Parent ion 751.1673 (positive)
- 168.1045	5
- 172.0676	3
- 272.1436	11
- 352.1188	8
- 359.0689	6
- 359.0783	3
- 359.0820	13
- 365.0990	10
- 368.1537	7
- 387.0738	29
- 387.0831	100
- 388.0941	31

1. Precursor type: [2M+Na]+
2. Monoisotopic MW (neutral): 364.0896
3. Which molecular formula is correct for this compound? C15H11F3N6O2
4. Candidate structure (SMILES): O=C(Nc1cccc(-n2cnnn2)c1)c1cccnc1OCC(F)(F)F
5. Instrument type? Bruker timsTOF Pro 2
6. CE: 40 eV
7. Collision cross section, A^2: 257.8
